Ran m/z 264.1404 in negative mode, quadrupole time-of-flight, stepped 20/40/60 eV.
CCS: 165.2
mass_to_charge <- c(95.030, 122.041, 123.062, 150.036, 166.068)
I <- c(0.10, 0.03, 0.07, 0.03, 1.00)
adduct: [M-H]-
neutral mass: 265.1478
candidate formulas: C15H20FNO2 (-0.5 ppm), C8H17F2N7O (+5.3 ppm), C13H19F4N (+8.7 ppm), C15H23NOS (-8.9 ppm), C11H16FN7 (+9.6 ppm); 10 CHNOPSFCl formulas within 10 ppm
formula: C15H20FNO2
fragments: 166.068 C9H9FNO-, 150.036 C8H5FNO-, 95.030 C6H4F-
groups: amide, alcohol, benzene ring, aryl fluoride
smiles: O=C(CC1(O)CCCCC1)NCc1ccc(F)cc1
